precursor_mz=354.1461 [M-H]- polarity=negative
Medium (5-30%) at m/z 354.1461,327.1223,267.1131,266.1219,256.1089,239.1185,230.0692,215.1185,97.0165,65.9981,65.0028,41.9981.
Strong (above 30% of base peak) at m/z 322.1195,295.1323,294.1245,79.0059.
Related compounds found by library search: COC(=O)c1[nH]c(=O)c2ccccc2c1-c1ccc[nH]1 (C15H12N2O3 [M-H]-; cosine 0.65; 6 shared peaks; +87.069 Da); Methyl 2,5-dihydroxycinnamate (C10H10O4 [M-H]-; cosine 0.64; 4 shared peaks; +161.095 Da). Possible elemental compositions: C19H21N3O4 (+0.5 ppm), C19H27ClFNS (-0.8 ppm), C13H30N3O2PS2 (+4.7 ppm); 29 CHNOPSFCl formulas within 5 ppm. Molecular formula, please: C19H21N3O4. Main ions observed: 327.1223 C17H17N3O4-, 322.1195 C18H16N3O3-, 294.1245 C17H16N3O2-, 267.1131 C16H15N2O2-, 230.0692 C12H10N2O3-, 79.0059 C4HNO-, 65.9981 C3NO-, 41.9981 CNO-. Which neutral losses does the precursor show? CH4O (methanol) to 322.1195. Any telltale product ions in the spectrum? 41.9981 = cyanate. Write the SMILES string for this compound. COC(=O)Cc1cc(=O)n(-c2ccc(C(=O)N3C4CCC3CC4)cc2)[nH]1. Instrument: Orbitrap ID-X. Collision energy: NCE 60%.
